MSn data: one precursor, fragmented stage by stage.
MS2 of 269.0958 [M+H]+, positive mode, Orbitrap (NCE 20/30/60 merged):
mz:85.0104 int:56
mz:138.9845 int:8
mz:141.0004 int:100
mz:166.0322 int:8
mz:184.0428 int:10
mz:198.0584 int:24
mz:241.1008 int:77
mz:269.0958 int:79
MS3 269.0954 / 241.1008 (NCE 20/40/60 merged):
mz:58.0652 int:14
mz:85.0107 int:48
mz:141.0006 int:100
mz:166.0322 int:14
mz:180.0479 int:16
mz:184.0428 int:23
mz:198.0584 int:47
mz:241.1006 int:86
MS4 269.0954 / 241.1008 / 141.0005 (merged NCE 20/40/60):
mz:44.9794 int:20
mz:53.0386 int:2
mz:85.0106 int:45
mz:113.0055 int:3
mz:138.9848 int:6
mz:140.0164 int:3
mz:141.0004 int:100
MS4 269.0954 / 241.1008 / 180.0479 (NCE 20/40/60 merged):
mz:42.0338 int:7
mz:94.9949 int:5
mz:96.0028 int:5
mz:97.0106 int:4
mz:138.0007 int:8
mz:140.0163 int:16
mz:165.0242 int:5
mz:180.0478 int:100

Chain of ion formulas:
C12H17N2O3S+, minus CO gives C11H17N2O2S+, minus C5H12N2 gives C6H5O2S+
C12H17N2O3S+, minus CO gives C11H17N2O2S+, minus C2H7NO gives C9H10NOS+
- What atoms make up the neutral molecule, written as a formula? C12H16N2O3S
- Which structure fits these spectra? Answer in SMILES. CC1(C)C(=O)NCCN1Cc1ccsc1C(=O)O
